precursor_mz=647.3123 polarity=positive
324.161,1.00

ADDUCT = [2M+H]+
FORMULA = C17H22FNO4
FRAGMENTS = 324.161 C17H23FNO4+
INSTRUMENT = Bruker timsTOF Pro 2
COLLISION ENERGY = 20 eV
CCS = 252.4
